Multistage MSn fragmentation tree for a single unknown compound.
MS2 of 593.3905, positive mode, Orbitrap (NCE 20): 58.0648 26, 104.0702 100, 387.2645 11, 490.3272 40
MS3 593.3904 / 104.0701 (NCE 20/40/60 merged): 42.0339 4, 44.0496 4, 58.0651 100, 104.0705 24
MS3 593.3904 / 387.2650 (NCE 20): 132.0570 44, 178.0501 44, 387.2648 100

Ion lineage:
C31H53N4O7+, minus C27H43N3O5 gives C4H10NO2+
C31H53N4O7+, minus C8H18N2O4 gives C23H35N2O3+
ADDUCT: [M+H]+
FORMULA: C31H52N4O7
SMILES: CCCCCCCCCCCCCC(=O)NC(COC(=O)CN(C)C)C(OC(=O)CN(C)C)c1ccc([N+](=O)[O-])cc1
